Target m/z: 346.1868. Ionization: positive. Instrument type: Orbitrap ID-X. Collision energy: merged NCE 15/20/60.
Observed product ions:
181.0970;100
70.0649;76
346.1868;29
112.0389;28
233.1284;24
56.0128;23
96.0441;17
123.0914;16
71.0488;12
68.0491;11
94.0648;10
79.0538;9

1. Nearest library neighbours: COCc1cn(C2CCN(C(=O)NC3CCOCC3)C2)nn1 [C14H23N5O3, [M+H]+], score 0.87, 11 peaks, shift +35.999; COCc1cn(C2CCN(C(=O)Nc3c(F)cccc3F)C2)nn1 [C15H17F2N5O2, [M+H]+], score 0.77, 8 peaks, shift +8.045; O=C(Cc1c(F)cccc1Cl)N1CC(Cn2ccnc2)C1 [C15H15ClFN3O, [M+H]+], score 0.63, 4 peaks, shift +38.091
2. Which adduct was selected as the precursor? [M+H]+
3. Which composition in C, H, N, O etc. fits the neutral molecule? C17H23N5O3
4. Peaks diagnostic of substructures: 70.0649 = pyrrolinium (proline/pyrrolidine immonium)
5. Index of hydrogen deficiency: 9
6. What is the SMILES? CCOc1ccccc1NC(=O)N1CCC(n2cc(COC)nn2)C1
